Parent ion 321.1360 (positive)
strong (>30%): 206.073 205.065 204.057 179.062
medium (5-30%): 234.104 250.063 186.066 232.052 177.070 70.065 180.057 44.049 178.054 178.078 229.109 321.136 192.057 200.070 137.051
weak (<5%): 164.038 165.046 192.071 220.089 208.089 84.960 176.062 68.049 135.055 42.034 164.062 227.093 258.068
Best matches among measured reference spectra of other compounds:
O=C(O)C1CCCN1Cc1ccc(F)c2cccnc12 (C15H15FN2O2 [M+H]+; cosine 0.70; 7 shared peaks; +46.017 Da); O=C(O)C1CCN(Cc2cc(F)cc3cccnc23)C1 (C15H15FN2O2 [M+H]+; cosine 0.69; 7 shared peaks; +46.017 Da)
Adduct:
[M+H]+
Formula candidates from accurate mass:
C15H17FN4O3 (+0.8 ppm), C8H23ClFN6O2P (-1.7 ppm), C10H20F4N4OS (-2.1 ppm), C11H21F4N2O2P (+3.3 ppm); 26 CHNOPSFCl formulas within 5 ppm
Formula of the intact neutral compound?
C15H17FN4O3
Name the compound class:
Organoheterocyclic compounds > Diazanaphthalenes > Naphthyridines
Enter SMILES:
CCn1cc(C(=O)O)c(=O)c2cc(F)c(N3CCNCC3)nc21
Compound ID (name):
enoxacin
MS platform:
Orbitrap ID-X
Collision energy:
NCE 60
